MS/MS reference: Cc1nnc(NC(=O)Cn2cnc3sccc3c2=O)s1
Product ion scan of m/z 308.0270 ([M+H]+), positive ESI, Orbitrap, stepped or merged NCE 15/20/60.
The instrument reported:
193.007 999
183.022 124
165.011 195
153.011 67
135.001 629
116.027 79
75.001 20
